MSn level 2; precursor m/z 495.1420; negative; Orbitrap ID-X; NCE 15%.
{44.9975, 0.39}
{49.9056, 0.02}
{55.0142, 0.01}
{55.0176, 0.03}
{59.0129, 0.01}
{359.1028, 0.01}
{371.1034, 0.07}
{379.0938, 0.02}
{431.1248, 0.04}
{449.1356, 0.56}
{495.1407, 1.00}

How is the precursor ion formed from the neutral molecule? [M+HCOO]-
Write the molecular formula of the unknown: C23H27ClO7
Which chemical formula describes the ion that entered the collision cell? C24H28ClO9-
Main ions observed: 449.1356 C23H26ClO7-, 431.1248 C23H24ClO6-, 371.1034 C21H20ClO4-
Putative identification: Empagliflozin
Give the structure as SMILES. OCC1OC(c2ccc(Cl)c(Cc3ccc(OC4CCOC4)cc3)c2)C(O)C(O)C1O
